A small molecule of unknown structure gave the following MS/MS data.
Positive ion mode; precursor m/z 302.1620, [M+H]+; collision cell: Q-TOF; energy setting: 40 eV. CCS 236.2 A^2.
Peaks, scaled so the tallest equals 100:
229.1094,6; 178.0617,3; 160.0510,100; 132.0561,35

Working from [M+H]+: M = 302.1620 - 1.0073 = 301.1547 Da.
Tolerance 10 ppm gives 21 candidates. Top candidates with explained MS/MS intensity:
C10H22F3N5S -0.3 ppm, 6%
C7H21ClFN9O +1.9 ppm, 76%
C15H19N5O2 +2.8 ppm, 100%
C10H20ClN9 +5.7 ppm, 76%
C10H17F2N9 -9.2 ppm, 24%
Scoring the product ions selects C15H19N5O2 (mass error +2.8 ppm, RDBE 9).
Fragment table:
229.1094 C12H13N4O+, loss of C3H7NO
160.0510 C8H6N3O+, loss of C7H14N2O
132.0561 C7H6N3+, loss of C8H14N2O2
Record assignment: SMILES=CN(C)C(=O)C1CCCN1C(=O)c1ccnc2c1ncn2C; formula=C15H19N5O2
